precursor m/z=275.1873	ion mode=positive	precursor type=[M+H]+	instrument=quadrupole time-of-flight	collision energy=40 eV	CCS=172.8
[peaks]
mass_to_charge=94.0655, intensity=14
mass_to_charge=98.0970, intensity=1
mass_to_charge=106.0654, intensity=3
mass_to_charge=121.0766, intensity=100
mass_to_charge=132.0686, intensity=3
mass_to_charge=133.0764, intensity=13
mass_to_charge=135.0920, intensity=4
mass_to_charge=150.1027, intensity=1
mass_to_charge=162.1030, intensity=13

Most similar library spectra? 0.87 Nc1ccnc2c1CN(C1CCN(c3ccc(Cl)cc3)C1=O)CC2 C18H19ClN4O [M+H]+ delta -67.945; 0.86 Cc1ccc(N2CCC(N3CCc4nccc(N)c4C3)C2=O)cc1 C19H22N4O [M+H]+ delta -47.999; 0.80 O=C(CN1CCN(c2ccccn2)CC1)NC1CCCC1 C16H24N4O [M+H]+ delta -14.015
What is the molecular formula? C15H22N4O
SMILES: Nc1ccnc2c1CN(CC(=O)NCC1CCC1)CC2
